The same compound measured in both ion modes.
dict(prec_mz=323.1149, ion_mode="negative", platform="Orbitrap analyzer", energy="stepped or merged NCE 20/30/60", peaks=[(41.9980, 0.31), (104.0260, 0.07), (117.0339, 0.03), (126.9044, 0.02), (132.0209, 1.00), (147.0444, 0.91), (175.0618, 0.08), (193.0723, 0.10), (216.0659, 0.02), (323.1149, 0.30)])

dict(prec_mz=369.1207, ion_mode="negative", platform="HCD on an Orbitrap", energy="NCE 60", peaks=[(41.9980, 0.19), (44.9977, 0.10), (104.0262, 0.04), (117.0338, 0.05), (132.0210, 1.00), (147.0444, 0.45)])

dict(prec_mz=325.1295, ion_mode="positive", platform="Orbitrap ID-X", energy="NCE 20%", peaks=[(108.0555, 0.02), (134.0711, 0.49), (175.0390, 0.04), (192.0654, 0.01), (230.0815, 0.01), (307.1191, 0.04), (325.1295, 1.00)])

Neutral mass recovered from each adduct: 324.1222 from 323.1149 as [M-H]-; 324.1225 from 369.1207 as [M+HCOO]-; 324.1222 from 325.1295 as [M+H]+.
1. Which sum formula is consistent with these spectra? C17H16N4O3
2. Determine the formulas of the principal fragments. from the [M+HCOO]- precursor, 147.0444 C9H7O2-, 41.9980 CNO-
3. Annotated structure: c12cccc(OC)c1oc(C(=O)NC1CN(c3cnccn3)C1)c2
